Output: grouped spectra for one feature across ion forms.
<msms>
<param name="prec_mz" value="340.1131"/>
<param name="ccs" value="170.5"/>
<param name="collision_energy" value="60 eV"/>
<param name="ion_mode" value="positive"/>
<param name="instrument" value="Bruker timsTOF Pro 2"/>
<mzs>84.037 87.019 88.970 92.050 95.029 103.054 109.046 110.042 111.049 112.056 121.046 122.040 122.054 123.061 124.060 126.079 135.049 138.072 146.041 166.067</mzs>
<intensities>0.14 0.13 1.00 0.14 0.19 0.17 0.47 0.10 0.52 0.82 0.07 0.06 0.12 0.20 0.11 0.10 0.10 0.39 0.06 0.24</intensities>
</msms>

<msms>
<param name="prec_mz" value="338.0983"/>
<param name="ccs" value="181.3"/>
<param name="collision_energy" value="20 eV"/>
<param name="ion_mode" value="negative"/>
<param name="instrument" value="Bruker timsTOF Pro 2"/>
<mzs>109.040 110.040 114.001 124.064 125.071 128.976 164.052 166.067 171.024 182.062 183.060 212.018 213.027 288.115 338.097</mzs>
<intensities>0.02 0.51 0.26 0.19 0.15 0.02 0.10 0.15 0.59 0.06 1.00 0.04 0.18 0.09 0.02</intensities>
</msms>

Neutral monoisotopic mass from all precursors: 339.1058 from 340.1131 as [M+H]+, 339.1056 from 338.0983 as [M-H]-.
FORMULA	C15H18FN3O3S
FRAGMENTS	from the [M-H]- precursor, 213.027 C9H8FNO2S-, 183.060 C8H11N2OS-, 124.064 C6H8N2O-, 114.001 C4H4NOS-, 110.040 C6H5FN-
SMILES	CC(C)c1noc(CS(=O)C(C)C(=O)Nc2cccc(F)c2)n1
